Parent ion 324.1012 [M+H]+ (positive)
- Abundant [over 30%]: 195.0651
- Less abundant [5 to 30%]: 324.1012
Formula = C14H17N3O4S
Groups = amide; methoxy; benzene ring
Smiles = CCc1nnc(NC(=O)c2cc(OC)c(OC)cc2OC)s1
Name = N-(5-ethyl-1,3,4-thiadiazol-2-yl)-2,4,5-trimethoxybenzamide
Instrument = Orbitrap ID-X
Collision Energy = NCE 20%
